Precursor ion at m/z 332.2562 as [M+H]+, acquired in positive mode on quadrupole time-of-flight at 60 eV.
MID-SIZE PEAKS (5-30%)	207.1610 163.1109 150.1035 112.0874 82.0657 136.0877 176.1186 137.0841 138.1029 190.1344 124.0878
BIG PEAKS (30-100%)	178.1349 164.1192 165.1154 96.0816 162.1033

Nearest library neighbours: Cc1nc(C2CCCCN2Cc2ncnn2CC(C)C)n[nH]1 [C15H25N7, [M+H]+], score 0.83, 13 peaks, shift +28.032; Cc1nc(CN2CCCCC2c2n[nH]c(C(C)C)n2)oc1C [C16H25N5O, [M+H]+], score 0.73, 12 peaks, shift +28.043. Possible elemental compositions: C17H29N7 (+1.4 ppm), C14H30FN7O (-2.0 ppm), C16H34ClN5 (-4.1 ppm), C16H33N3O4 (+5.5 ppm), C21H33NO2 (-6.7 ppm); 8 CHNOPSFCl formulas within 10 ppm. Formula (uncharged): C17H29N7. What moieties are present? tertiary amine; piperidine. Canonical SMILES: CC(C)c1nc(C2CCCCN2Cc2ncnn2C(C)(C)C)n[nH]1.
